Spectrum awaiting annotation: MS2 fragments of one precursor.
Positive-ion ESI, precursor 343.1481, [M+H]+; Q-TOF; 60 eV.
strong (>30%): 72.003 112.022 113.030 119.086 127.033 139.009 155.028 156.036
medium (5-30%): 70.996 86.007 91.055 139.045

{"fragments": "156.036 C6H8N2OS+, 155.028 C6H7N2OS+, 139.009 C6H5NOS+, 127.033 C5H7N2S+, 119.086 C9H11+, 113.030 C5H7NS+, 112.022 C5H6NS+, 91.055 C7H7+", "formula": "C19H22N2O2S", "groups": "amide; benzene ring; thiazole", "smiles": "Cc1cccc2c1OCCC2NC(=O)c1sc(CC2CC2)nc1C"}
